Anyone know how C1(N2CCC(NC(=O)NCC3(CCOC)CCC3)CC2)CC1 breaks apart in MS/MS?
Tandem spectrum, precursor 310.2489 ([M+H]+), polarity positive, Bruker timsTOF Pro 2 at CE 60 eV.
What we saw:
67.055:30[C5H7+] 70.065:22[C4H8N+] 80.049:15[C5H6N+] 81.070:15[C6H9+] 82.066:28[C5H8N+] 84.081:24[C5H10N+] 93.070:18[C7H9+] 95.086:42[C7H11+] 96.082:45[C6H10N+] 122.097:21[C8H12N+] 124.112:100[C8H14N+] 167.118:24[C9H15N2O+]
